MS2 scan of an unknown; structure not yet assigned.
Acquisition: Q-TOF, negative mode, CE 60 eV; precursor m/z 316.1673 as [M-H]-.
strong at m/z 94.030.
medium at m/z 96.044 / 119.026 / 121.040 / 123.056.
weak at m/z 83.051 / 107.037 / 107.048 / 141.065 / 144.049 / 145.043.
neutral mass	317.1739
precursor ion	C17H22N3O3-
fragments	123.056 C6H7N2O-; 121.040 C6H5N2O-; 119.026 C6H3N2O-; 96.044 C5H6NO-; 94.030 C5H4NO-
formula	C17H23N3O3
rdbe	8
groups	amide, lactam, pyridine
smiles	O=C1CCCC(C(=O)NCc2cccnc2OC2CCCC2)N1
